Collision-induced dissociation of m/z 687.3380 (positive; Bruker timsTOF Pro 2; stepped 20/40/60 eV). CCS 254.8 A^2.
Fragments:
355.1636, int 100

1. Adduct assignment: [2M+Na]+
2. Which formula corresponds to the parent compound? C18H24N2O4
